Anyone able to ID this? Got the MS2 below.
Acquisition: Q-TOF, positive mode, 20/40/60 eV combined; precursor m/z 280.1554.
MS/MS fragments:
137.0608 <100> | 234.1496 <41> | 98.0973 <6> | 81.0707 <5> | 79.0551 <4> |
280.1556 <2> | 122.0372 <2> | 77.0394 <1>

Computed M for [M+H]+: 280.1554 - 1.0073 = 279.1481
10 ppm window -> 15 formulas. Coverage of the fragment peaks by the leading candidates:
C8H21N7O2S +1.4 ppm, 99%
C15H21NO4 +3.8 ppm, 100%
C13H18FN5O -5.1 ppm, 100%
C9H22N5O3P +7.5 ppm, 37%
C10H19F2N5O2 -9.2 ppm, 37%
Fragment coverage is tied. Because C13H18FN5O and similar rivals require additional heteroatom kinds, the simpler C15H21NO4 is chosen (+3.8 ppm; RDBE 6).
Product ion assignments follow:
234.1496 C14H20NO2+, loss of formic acid (or H2O + CO) (CH2O2)
137.0608 C8H9O2+, loss of C7H13NO2
98.0973 C6H12N+, loss of C9H10O4
81.0707 C6H9+, loss of C9H13NO4
79.0551 C6H7+, loss of C9H15NO4
Parts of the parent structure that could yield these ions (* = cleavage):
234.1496 *C1(NC(=O)c2cc(C)c(CC)o2)CCCCC1
137.0608 *C(=O)c1cc(C)c(CC)o1
98.0973 *NC1(*)CCCCC1
81.0707 *C1(*)CCCCC1
The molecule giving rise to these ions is CCc1oc(C(=O)NC2(C(=O)O)CCCCC2)cc1C (C15H21NO4).
